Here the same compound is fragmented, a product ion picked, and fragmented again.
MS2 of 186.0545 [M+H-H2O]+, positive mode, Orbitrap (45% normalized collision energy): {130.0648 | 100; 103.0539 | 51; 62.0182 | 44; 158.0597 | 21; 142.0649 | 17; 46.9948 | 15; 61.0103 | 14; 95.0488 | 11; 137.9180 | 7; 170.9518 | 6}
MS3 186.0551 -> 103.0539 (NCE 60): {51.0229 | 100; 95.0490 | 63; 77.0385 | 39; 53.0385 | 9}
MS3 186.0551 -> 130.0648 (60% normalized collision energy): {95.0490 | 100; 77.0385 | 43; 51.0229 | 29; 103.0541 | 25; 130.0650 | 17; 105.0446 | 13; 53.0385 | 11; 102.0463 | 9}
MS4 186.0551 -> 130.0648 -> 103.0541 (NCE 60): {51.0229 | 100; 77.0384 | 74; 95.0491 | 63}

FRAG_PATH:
C11H8NO2+ -(C2O2)-> C9H8N+ -(CHN)-> C8H7+
Q: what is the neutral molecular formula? C11H9NO3. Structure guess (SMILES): c12[nH]cc(C(=O)O)c(=O)c1cccc2C.
